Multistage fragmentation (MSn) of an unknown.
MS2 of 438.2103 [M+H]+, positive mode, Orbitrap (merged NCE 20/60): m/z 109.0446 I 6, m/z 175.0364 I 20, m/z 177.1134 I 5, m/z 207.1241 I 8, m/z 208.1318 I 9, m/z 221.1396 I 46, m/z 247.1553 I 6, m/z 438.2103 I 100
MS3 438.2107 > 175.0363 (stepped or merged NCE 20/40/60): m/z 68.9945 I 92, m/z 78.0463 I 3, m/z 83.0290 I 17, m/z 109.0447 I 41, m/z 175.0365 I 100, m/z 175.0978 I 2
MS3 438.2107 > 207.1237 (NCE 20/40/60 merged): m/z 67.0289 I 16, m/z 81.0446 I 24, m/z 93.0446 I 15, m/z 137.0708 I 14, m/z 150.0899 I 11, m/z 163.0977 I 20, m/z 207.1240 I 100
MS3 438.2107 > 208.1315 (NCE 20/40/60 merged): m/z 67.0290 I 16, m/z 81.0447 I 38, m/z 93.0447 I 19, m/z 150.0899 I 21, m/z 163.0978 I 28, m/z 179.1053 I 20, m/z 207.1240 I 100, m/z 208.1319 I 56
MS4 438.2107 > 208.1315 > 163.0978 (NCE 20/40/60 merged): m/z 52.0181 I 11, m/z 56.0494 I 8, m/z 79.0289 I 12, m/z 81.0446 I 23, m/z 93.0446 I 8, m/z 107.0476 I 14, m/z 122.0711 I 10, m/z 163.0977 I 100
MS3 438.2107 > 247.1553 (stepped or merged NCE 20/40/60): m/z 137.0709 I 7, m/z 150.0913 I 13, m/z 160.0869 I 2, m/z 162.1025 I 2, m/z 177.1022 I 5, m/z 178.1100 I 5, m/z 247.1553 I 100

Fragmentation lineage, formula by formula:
C21H27F3N5O2+ -(C13H21N5O)-> C8H6F3O+
C21H27F3N5O2+ -(C11H12F3NO)-> C10H15N4O+
C21H27F3N5O2+ -(C8H8F3NO)-> C13H19N4O+
1. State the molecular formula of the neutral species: C21H26F3N5O2
2. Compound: 4-[2-methyl-6-(4-{[4-(trifluoromethoxy)phenyl]methyl}piperazin-1-yl)pyrimidin-4-yl]morpholine
3. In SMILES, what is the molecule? Cc1nc(N2CCOCC2)cc(N2CCN(Cc3ccc(OC(F)(F)F)cc3)CC2)n1
